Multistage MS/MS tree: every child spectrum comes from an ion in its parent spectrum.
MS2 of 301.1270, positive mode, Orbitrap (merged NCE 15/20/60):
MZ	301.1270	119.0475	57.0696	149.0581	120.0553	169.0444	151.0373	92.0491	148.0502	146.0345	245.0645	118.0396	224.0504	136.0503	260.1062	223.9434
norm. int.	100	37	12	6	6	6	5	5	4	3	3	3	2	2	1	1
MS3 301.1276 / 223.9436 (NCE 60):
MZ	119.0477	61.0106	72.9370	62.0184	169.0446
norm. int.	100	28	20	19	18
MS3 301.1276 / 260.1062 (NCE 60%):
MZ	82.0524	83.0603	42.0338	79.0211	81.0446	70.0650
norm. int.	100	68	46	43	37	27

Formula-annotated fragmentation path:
C13H16F3N4O+, minus F2H3 gives C13H13FN4O+
Question: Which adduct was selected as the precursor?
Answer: [M+H]+
Question: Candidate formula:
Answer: C13H15F3N4O
Question: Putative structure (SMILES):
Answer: CC(C)(C)C(NC(=O)c1ccnc2[nH]ncc12)C(F)(F)F
